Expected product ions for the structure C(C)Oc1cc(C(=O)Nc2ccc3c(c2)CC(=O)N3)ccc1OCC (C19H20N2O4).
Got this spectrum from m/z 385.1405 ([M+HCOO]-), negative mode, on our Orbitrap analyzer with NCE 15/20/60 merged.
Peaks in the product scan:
44.9979(73)
81.0347(25)
105.0223(81)
146.0489(163)
173.0360(165)
280.0494(36)
281.0572(295)
295.0729(59)
309.0885(38)
339.1347(999)
